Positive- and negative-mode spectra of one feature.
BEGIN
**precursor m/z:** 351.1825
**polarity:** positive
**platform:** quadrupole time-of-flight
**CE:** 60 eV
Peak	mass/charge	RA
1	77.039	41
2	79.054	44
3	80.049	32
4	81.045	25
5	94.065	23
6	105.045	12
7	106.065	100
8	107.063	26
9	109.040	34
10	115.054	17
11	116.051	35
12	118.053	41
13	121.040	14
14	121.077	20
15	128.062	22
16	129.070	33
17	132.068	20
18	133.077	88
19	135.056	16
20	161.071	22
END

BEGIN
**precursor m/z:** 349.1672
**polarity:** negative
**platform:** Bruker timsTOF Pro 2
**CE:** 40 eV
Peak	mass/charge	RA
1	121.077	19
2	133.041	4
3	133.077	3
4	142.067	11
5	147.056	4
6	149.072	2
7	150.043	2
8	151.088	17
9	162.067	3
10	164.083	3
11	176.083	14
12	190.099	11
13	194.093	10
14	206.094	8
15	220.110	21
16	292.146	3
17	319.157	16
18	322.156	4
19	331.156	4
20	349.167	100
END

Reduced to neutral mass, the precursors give 350.1752 from 351.1825 as [M+H]+; 350.1745 from 349.1672 as [M-H]-.
Write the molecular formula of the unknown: C20H22N4O2
Annotate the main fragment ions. from the [M-H]- precursor, 319.157 C19H19N4O-, 220.110 C11H14N3O2-, 176.083 C9H10N3O-, 151.088 C8H11N2O-, 121.077 C7H9N2-
SMILES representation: O=C(c1c[nH]nc1C1CCOCC1)N1CC(C#N)C(c2ccccc2)C1
Name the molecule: (3S,4R)-1-[3-(oxan-4-yl)-1H-pyrazole-4-carbonyl]-4-phenylpyrrolidine-3-carbonitrile
